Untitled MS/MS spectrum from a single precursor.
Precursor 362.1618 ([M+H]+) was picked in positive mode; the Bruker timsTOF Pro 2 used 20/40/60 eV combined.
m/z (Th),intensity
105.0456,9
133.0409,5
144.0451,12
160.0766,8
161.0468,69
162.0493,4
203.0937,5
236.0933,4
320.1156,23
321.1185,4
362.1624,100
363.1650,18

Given [M+H]+, one obtains M = 362.1618 - 1.0073 = 361.1545 Da.
Filtering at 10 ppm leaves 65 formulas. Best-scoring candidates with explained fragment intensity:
C14H25Cl2N7 -0.9 ppm, 82%
C20H19N5O2 +1.8 ppm, 84%
C18H24N3O3P -2.8 ppm, 84%
C17H23ClF3N3 +3.5 ppm, 84%
C15H19F4N5O +5.4 ppm, 84%
On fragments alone C20H19N5O2 and C18H24N3O3P are a draw. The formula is C20H19N5O2 (+1.8 ppm, RDBE 14).
Going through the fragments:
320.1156 C17H14N5O2+, loss of propene (C3H6)
236.0933 C13H10N5+, loss of C7H10O2
203.0937 C10H11N4O+, loss of C10H9NO
161.0468 C7H5N4O+, loss of C13H15NO
160.0766 C10H10NO+, loss of C10H10N4O
144.0451 C9H6NO+, loss of C11H14N4O
Each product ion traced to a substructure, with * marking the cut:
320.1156 *n1ncc2cc(NC(=O)c3c(-c4ccccc4)noc3C)cnc21
203.0937 *C(=O)Nc1cnc2c(cnn2C(C)C)c1
161.0468 *C(=O)Nc1cnc2c(cnn2*)c1
160.0766 *c1c(-c2ccccc2)noc1C
So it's Cc1onc(-c2ccccc2)c1C(=O)Nc1cnc2c(cnn2C(C)C)c1, which fits C20H19N5O2.
